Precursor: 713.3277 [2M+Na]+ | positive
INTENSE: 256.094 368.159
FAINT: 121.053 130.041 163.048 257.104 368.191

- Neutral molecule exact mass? 345.1689
- Formula: C18H23N3O4
- Molecule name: 2-(4-methylphenoxy)-1-{2-[5-(propan-2-yl)-1,2,4-oxadiazol-3-yl]morpholin-4-yl}ethan-1-one
- Best-matching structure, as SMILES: Cc1ccc(OCC(=O)N2CCOC(c3noc(C(C)C)n3)C2)cc1
- MS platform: Bruker timsTOF Pro 2
- CE: 60 eV
- Collision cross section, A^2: 264.6
